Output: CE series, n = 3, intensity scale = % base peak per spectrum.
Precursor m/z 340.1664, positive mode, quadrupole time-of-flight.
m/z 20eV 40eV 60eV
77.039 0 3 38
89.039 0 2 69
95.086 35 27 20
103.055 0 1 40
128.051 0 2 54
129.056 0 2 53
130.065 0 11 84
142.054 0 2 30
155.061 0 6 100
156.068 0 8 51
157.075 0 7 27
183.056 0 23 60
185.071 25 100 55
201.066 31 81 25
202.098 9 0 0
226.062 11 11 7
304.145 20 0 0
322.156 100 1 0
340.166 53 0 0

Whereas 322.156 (C19H20N3O2+) is the most intense fragment under gentle conditions, 155.061 (C10H7N2+) prevails under harsh ones.
Question: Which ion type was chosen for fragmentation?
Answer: [M+H]+
Question: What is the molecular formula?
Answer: C19H21N3O3
Question: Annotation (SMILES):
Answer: O=C(CC1=CCCCC1)NCc1cccc(-n2ccc(C(=O)O)n2)c1
